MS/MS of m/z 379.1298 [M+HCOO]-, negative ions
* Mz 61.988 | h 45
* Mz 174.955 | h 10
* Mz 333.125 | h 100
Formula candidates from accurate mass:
C20H18N2O3 (-0.4 ppm), C7H21Cl2FN10 (+1.3 ppm), C9H23FN4O6S (-1.9 ppm), C16H22F3O2P (+1.9 ppm), C10H24FN2O7P (+3.2 ppm); 31 CHNOPSFCl formulas within 5 ppm
What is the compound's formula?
C20H18N2O3
What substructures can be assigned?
amide, benzene ring, furan
Please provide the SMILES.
Cc1cc(C)cc(NC(=O)c2ccc(NC(=O)c3ccco3)cc2)c1
State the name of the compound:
N-{4-[(3,5-dimethylanilino)carbonyl]phenyl}-2-furamide
MS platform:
Orbitrap ID-X
Which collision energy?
NCE 20
